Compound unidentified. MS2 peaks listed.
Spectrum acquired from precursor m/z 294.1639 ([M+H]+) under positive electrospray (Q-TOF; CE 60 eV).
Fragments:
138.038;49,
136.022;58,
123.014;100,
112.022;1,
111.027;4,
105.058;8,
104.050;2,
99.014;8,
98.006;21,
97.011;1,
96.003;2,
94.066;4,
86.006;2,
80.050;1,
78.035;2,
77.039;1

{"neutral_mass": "293.1562", "precursor_ion": "C15H24N3OS+", "fragments": "138.038 C7H8NS+, 136.022 C7H6NS+, 123.014 C6H5NS+, 99.014 C4H5NS+, 98.006 C4H4NS+", "formula": "C15H23N3OS", "rdbe": "6", "groups": "urea, thiazole", "smiles": "O=C(NC1CCCCCC1)NC(c1nccs1)C1CC1"}
